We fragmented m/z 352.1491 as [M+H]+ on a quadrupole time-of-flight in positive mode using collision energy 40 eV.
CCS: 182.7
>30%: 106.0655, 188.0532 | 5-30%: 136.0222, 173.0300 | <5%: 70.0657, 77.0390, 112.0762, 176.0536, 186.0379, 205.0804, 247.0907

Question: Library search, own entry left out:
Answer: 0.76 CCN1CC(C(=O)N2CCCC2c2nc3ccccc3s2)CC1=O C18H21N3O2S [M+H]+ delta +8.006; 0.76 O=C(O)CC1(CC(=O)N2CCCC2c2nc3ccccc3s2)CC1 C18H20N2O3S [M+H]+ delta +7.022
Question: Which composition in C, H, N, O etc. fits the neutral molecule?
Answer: C20H21N3OS
Question: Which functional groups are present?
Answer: amide, aniline nitrogen, benzene ring, pyrrolidine, thiazole
Question: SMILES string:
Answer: O=C(CCNc1ccccc1)N1CCCC1c1nc2ccccc2s1
Question: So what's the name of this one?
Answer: 1-[2-(1,3-benzothiazol-2-yl)pyrrolidin-1-yl]-3-(phenylamino)propan-1-one
